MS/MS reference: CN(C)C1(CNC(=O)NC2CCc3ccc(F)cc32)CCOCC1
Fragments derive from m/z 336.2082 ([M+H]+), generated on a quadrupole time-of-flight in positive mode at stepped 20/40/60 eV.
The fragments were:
peaks = [
    (336.2087,1.00,"C18H27FN3O2+"),
    (135.0607,0.87,"C9H8F+"),
    (291.1505,0.56,"C16H20FN2O2+"),
    (97.0650,0.54,"C6H9O+"),
    (157.0975,0.30,"C7H13N2O2+"),
    (84.0806,0.22,"C5H10N+"),
    (115.0544,0.20,"C9H7+"),
    (114.0917,0.17,"C6H12NO+"),
    (127.0868,0.15,"C6H11N2O+"),
    (96.0810,0.12,"C6H10N+"),
    (159.1494,0.11,"C8H19N2O+"),
    (133.0449,0.10,"C9H6F+"),
    (109.0450,0.08,"C7H6F+"),
    (79.0539,0.06,"C6H7+"),
    (185.1286,0.05,"C9H17N2O2+"),
    (261.1388,0.03)
]
CCS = 178.6
